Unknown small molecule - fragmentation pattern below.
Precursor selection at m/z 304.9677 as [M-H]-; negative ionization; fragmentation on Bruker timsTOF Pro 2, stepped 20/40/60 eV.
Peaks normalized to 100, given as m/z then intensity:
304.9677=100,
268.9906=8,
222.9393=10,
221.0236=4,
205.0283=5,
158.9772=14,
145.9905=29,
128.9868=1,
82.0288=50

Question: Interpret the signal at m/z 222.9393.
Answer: C7H5Cl2O2S-
Question: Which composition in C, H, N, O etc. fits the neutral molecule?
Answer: C9H8Cl2N4O2S
Question: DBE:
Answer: 7
Question: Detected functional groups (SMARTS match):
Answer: aniline nitrogen; sulfonamide; benzene ring; aryl chloride
Question: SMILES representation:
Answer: O=S(=O)(Cc1ccc(Cl)cc1Cl)Nc1nnc[nH]1
